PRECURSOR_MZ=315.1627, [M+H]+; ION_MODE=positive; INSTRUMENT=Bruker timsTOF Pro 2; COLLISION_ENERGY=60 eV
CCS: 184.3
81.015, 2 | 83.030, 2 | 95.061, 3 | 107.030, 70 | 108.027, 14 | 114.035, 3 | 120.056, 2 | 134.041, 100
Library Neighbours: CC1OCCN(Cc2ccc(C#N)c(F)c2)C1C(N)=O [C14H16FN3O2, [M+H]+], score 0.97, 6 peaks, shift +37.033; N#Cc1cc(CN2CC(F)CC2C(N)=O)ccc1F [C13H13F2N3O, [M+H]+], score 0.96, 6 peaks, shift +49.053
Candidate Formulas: C11H27ClN4O2S (+3.5 ppm), C17H19FN4O (+3.6 ppm), C18H28Cl2 (-4.4 ppm), C13H25ClF2N2O2 (-5.9 ppm); 34 CHNOPSFCl formulas within 10 ppm
Formula: C17H19FN4O
Groups: tertiary amine, nitrile, benzene ring, morpholine, pyrazole, aryl fluoride
Smiles: CCn1cc(C2CN(Cc3ccc(F)c(C#N)c3)CCO2)cn1
